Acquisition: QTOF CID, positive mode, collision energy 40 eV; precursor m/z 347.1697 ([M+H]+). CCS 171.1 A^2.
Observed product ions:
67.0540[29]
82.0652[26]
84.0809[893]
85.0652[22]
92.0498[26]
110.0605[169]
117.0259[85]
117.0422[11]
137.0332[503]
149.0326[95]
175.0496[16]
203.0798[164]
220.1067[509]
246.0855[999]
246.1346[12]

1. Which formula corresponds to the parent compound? C15H21F3N4O2
2. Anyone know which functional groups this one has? urea, piperidine, pyrazole, trifluoromethyl
3. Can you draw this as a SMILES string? FC(F)(F)c1ccn(C2CCN(C(=O)NC3CCOCC3)CC2)n1
4. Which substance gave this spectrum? N-(oxan-4-yl)-4-[3-(trifluoromethyl)-1H-pyrazol-1-yl]piperidine-1-carboxamide
